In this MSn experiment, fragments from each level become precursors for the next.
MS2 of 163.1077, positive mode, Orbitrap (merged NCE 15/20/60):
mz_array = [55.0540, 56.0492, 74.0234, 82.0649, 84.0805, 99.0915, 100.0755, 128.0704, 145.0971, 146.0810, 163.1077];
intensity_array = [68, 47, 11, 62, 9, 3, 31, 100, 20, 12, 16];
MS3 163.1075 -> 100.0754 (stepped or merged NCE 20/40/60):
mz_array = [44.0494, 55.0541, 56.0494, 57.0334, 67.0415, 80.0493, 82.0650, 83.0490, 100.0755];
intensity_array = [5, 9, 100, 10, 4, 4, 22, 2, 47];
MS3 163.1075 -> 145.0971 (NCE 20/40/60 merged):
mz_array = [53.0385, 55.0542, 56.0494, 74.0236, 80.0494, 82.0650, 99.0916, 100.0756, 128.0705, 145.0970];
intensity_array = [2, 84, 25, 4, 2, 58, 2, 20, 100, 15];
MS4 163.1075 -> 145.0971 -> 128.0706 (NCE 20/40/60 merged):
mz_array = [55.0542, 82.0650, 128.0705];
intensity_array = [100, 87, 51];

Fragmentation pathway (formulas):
C6H15N2O3+ -(CH5NO2)-> C5H10NO+
C6H15N2O3+ -(H2O)-> C6H13N2O2+ -(H3N)-> C6H10NO2+
1. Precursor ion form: [M+H]+
2. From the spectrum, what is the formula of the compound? C6H14N2O3
3. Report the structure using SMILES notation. NCC(O)CCC(N)C(=O)O
4. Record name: 5-hydroxylysine
